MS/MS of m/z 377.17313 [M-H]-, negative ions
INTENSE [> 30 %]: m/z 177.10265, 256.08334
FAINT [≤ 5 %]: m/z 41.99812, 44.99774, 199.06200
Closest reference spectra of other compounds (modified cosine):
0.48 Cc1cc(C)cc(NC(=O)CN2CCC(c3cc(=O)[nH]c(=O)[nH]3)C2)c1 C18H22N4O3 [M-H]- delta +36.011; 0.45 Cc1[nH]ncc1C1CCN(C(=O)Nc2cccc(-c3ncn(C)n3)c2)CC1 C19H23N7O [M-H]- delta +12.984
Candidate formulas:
C20H22N6O2 (0.0 ppm), C11H24FN10O2P (-0.3 ppm), C17H26ClF3N4 (+1.6 ppm), C15H30F4N2S2 (+4.6 ppm); 39 CHNOPSFCl formulas within 5 ppm
Formula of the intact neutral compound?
C20H22N6O2
Formula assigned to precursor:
C20H21N6O2-
2D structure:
Cc1cccc(C)c1NC(=O)CNC(=O)NCc1ccnc(-n2ccnc2)c1
Which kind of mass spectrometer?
Orbitrap ID-X
Energy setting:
20% (normalized)
